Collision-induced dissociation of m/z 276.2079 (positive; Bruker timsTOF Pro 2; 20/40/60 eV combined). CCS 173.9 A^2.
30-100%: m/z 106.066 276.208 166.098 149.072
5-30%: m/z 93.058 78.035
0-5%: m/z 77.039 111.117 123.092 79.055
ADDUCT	[M+H]+
NEUTRAL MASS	275.1998
PRECURSOR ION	C16H26N3O+
FRAGMENTS	166.098 C8H12N3O+; 149.072 C8H9N2O+; 106.066 C7H8N+; 93.058 C6H7N+; 78.035 C5H4N+
FORMULA	C16H25N3O
RDBE	6
GROUPS	urea, pyridine, long alkyl chain
SMILES	O=C(NCCc1cccnc1)NC1CCCCCCC1
